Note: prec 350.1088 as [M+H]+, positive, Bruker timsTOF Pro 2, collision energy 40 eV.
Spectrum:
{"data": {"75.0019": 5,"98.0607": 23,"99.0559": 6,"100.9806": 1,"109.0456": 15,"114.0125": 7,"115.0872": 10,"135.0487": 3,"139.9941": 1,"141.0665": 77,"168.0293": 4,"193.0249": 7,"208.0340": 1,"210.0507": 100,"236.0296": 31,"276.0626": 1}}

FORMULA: C15H16FN5O2S
SMILES: CN1CC(NC(=O)Nc2nnc(Cc3cccc(F)c3)s2)CC1=O
